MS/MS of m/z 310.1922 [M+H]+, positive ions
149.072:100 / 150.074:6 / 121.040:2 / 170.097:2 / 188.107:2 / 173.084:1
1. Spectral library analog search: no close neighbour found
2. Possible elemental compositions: C19H23N3O (+2.6 ppm), C14H23F4N3 (+6.8 ppm), C12H20FN9 (+7.6 ppm); 15 CHNOPSFCl formulas within 10 ppm
3. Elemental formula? C19H23N3O
4. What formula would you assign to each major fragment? 149.072 C8H9N2O+
5. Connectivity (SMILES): Cc1cc(C)c2c(c1)CCN(C(=O)c1cnn3c1CCCC3)C2
6. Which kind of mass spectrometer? Bruker timsTOF Pro 2
7. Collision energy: 40 eV
8. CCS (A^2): 178.2
